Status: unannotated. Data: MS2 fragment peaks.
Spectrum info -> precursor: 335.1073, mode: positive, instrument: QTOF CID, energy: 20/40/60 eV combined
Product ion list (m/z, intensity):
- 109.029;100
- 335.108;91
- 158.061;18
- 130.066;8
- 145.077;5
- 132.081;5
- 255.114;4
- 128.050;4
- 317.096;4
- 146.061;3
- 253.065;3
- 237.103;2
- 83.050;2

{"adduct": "[M+H]+", "formula": "C16H18N2O4S", "name": "N-(2-methanesulfonyl-1,2,3,4-tetrahydroisoquinolin-5-yl)-2-methylfuran-3-carboxamide", "smiles": "Cc1occc1C(=O)Nc1cccc2c1CCN(S(C)(=O)=O)C2"}
